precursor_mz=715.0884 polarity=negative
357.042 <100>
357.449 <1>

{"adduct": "[2M-H]-", "formula": "C15H16Cl2N2O4", "instrument": "Bruker timsTOF Pro 2", "collision_energy": "20 eV", "ccs": "256.7"}
